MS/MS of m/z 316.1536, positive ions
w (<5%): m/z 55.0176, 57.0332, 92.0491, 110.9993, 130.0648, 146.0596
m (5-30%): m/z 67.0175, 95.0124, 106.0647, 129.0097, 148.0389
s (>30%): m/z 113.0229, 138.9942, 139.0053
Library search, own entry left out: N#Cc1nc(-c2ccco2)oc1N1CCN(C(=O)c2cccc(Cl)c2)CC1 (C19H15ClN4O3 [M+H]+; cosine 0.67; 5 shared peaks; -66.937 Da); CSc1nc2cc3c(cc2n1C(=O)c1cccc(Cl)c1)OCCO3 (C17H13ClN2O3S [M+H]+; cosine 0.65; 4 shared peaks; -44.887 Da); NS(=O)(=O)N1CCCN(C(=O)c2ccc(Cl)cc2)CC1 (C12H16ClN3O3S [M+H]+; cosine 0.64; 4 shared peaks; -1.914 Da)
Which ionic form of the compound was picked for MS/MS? [M+H]+
Provide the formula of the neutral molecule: C18H21NO4
Fragmentation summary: 113.0229 C5H5O3+; 106.0647 C7H8N+; 67.0175 C4H3O+
Unsaturation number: 9
Which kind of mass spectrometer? Orbitrap ID-X
Energy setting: NCE 60%
